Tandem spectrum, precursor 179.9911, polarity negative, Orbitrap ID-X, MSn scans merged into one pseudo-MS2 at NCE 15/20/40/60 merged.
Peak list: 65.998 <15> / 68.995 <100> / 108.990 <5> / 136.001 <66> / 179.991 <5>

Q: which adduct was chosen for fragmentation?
[M-H]-
Formulas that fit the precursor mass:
C5H2F3NO3 (-1.7 ppm), C8HF2NO2 (+4.7 ppm)
Chemical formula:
C5H2F3NO3
Annotate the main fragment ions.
136.001 C4HF3NO-, 68.995 CF3-, 65.998 C3NO-
Elucidated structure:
c1(C(=O)O)coc(C(F)(F)F)n1
